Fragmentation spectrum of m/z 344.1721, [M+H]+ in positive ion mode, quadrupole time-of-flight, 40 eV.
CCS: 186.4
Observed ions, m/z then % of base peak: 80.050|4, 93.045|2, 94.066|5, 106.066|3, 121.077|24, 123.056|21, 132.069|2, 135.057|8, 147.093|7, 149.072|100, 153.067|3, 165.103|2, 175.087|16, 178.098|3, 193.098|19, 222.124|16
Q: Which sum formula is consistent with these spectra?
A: C17H21N5O3
Q: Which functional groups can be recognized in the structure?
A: amide, phenol, pyrazole, pyrimidine
Q: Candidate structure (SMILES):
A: CC1Cc2c(nn(C)c2C(=O)N2CC(c3nccc(O)n3)C2)C(C)O1
